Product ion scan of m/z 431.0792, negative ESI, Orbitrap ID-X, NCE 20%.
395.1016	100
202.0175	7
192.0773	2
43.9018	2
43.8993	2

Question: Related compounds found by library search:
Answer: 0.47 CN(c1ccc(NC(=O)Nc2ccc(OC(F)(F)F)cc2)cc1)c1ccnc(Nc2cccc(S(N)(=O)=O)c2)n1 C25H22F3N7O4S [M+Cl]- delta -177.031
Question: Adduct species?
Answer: [M+Cl]-
Question: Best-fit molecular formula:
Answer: C19H17ClN6O2
Question: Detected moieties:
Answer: amide, ketone, nitrile, benzene ring, pyrazole, aryl chloride
Question: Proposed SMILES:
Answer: CC(=O)c1cc(C(=O)NC(C)Cn2ccc(-c3ccc(C#N)c(Cl)c3)n2)[nH]n1
